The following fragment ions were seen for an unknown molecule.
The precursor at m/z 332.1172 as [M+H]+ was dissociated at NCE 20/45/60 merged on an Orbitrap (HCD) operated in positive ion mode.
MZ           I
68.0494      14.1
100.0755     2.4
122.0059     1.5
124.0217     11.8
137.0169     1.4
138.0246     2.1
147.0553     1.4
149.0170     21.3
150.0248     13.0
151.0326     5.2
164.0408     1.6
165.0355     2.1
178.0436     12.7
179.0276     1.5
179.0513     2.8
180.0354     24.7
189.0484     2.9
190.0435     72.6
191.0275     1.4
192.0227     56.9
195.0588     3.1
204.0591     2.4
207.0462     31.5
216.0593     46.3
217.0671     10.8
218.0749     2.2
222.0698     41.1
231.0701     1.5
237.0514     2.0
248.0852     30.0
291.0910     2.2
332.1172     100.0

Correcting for [M+H]+, the parent compound comes out at 332.1172 - 1.0073 = 331.1099 Da.
5 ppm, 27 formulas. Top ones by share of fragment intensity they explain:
C15H17N5O2S -1.1 ppm, 100%
C9H16F3N5O5 -1.3 ppm, 84%
C12H18FN5O3S -4.6 ppm, 88%
The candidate C15H17N5O2S wins on explained fragment intensity; error -1.1 ppm, RDBE 10.
Explained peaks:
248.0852 C12H14N3OS+, loss of C3H4N2O
222.0698 C10H12N3OS+, loss of C5H6N2O
216.0593 C11H10N3S+, loss of C4H8N2O2
190.0435 C9H8N3S+, loss of C6H10N2O2
149.0170 C7H5N2S+, loss of C8H13N3O2
Final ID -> COC1CC(c2nnc(C)o2)N(c2ncnc3sc(C)cc23)C1 | C15H17N5O2S
